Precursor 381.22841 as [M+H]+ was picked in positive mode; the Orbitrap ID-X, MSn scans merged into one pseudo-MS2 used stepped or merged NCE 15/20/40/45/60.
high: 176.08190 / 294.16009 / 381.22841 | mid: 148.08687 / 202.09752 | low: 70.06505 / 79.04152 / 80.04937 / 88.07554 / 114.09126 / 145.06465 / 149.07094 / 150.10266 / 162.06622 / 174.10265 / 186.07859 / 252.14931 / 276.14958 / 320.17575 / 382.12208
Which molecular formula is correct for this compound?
C22H28N4O2
Which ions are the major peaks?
294.16009 C18H20N3O+; 202.09752 C11H12N3O+; 176.08190 C9H10N3O+; 174.10265 C10H12N3+; 148.08687 C8H10N3+; 88.07554 C4H10NO+; 79.04152 C5H5N+; 70.06505 C4H8N+
Molecule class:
Diazinanes / Piperazines
Output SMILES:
Cc1cccc(C2CC(=O)c3c(C)nc(N4CCN(CCO)CC4)nc3C2)c1
